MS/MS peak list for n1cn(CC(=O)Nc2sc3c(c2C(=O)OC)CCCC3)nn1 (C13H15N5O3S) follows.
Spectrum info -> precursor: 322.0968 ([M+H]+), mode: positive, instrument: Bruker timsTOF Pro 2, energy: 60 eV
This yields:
91.0550 60
116.0501 38
122.0067 67 C6H4NS+
133.0112 37 C8H5S+
135.0267 45 C8H7S+
164.0171 47 C8H6NOS+
192.0482 87 C10H10NOS+
205.0433 100
CCS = 252.2
